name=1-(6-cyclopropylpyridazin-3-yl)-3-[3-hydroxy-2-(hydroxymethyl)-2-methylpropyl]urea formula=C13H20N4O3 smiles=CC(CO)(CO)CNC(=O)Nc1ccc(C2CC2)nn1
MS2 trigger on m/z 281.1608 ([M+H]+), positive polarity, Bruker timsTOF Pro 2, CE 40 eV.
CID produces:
mass | 72.0809 | 80.0497 | 82.0526 | 92.0498 | 94.0652 | 102.0914 | 109.0764 | 110.0714 | 119.0605 | 120.1022 | 134.0711 | 135.0561 | 136.0519 | 136.0875 | 162.0667
RA | 2 | 3 | 2 | 12 | 4 | 10 | 4 | 4 | 16 | 11 | 3 | 4 | 3 | 100 | 75
assignment | C4H10N+ | C5H6N+ | C4H6N2+ | C6H6N+ | C6H8N+ | C5H12NO+ | C6H9N2+ | - | C7H7N2+ | C5H14NO2+ | C7H8N3+ | - | C6H6N3O+ | C7H10N3+ | C8H8N3O+
Collision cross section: 166.3
